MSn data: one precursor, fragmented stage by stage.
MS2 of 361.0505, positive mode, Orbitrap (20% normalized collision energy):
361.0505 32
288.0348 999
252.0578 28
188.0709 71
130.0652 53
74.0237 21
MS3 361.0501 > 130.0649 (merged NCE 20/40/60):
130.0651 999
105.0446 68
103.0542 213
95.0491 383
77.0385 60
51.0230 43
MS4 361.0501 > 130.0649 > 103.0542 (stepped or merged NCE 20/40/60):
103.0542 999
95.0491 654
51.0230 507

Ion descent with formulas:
C18H15Cl2N2O2+ -(C9H7Cl2NO2)-> C9H8N+ -(CHN)-> C8H7+
Question: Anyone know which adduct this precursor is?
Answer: [M+H]+
Question: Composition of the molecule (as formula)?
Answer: C18H14Cl2N2O2
Question: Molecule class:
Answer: Alkaloids and derivatives / Harmala alkaloids
Question: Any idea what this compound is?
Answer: GNF-Pf-4188
Question: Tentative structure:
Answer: O=C(O)C1Cc2c([nH]c3ccccc23)C(c2ccc(Cl)cc2Cl)N1
